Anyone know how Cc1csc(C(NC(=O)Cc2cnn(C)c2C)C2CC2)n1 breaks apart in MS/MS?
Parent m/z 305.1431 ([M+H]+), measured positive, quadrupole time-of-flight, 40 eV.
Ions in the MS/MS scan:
152.053:999 150.038:585 137.030:559 109.077:111 112.022:82 119.073:54 118.066:28 111.027:21
CCS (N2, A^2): 172.0
